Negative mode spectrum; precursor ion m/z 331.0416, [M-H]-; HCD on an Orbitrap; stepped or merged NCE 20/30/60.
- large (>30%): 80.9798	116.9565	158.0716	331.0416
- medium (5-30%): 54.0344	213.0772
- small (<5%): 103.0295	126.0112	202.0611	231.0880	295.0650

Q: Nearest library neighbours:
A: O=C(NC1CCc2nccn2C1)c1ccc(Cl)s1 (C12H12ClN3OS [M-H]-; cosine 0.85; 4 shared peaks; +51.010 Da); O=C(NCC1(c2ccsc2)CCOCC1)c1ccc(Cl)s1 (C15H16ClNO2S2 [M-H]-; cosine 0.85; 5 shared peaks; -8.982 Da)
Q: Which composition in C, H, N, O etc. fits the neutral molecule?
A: C15H13ClN4OS
Q: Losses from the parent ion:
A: ClH (hydrogen chloride) to 295.0650
Q: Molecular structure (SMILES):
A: Cn1nc(-c2ccncc2)cc1CNC(=O)c1ccc(Cl)s1
